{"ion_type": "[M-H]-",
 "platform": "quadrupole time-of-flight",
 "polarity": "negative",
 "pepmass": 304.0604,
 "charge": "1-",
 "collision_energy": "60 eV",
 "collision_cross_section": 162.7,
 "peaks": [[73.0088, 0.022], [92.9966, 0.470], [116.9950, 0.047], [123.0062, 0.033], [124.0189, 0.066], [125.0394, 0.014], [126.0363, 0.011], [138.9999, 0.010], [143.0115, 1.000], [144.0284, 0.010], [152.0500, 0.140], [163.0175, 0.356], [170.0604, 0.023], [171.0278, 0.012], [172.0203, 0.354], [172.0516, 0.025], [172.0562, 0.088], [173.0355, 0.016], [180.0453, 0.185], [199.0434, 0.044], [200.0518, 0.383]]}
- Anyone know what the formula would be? C13H11F4NO3
- Report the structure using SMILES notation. O=C(O)C1CCCN1C(=O)c1cc(F)cc(C(F)(F)F)c1
